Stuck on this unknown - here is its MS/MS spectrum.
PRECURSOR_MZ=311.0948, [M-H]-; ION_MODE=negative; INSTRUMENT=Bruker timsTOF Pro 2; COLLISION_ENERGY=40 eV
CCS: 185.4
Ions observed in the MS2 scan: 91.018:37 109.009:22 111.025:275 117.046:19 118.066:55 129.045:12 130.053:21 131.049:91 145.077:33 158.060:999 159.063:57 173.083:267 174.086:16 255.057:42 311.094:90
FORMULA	C16H13FN4O2
SMILES	Cn1cnc(-c2ccc(NC(=O)c3ccc(F)cc3O)cc2)n1
